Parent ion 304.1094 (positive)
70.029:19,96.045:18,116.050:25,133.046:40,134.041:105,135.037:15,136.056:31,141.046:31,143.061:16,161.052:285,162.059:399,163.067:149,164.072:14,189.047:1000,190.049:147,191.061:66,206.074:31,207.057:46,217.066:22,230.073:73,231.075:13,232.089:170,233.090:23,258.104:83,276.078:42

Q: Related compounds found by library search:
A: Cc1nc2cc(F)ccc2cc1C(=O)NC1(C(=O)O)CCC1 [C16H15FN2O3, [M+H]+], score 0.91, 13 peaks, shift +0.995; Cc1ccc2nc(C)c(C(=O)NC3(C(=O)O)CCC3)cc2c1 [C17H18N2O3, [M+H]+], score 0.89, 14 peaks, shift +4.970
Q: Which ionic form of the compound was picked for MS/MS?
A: [M+H]+
Q: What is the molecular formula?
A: C15H14FN3O3
Q: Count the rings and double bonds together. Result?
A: 10
Q: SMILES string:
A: O=C(NC1(C(=O)O)CCC1)c1ccc(-n2cccn2)c(F)c1
Q: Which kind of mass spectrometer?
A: Bruker timsTOF Pro 2
Q: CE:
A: 40 eV
Q: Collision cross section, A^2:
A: 175.9
